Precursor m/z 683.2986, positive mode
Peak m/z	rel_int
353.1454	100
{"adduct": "[2M+Na]+", "formula": "C16H21F3N2O2", "instrument": "Bruker timsTOF Pro 2", "collision_energy": "60 eV", "ccs": "243.3"}
